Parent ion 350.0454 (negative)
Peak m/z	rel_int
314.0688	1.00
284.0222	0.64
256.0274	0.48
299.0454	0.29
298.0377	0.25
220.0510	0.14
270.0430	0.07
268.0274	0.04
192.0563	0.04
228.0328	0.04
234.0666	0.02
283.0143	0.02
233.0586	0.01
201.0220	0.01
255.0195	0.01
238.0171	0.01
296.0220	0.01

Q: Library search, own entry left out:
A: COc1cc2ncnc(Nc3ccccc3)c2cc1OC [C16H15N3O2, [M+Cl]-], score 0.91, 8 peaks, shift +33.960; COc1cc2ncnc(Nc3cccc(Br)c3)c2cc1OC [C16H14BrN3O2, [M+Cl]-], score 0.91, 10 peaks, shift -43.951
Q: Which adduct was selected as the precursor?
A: [M+Cl]-
Q: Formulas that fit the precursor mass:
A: C9H11ClFN9O (+0.3 ppm), C14H18FNO2S2 (-1.0 ppm), C7H15F2N7OS2 (+3.9 ppm), C15H14N3O3P (-4.1 ppm), C16H14ClN3O2 (-4.6 ppm); 28 CHNOPSFCl formulas within 5 ppm
Q: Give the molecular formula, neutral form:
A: C16H14ClN3O2
Q: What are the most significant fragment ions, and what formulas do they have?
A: 314.0688 C16H13ClN3O2-, 284.0222 C14H7ClN3O2-, 256.0274 C13H7ClN3O-
Q: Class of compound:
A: Diazanaphthalenes / Benzodiazines
Q: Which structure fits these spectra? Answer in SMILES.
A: COc1cc2ncnc(Nc3cccc(Cl)c3)c2cc1OC
Q: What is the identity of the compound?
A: Tyrphostin
Q: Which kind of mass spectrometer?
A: Orbitrap ID-X, MSn scans merged into one pseudo-MS2
Q: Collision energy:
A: NCE 15/20/40/60 merged
